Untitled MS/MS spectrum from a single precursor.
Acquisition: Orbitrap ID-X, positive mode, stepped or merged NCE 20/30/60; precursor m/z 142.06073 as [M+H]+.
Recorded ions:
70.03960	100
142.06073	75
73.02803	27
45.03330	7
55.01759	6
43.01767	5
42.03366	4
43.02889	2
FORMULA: C5H7N3O2
RDBE: 4
SMILES: O=C(O)CCn1ccnn1
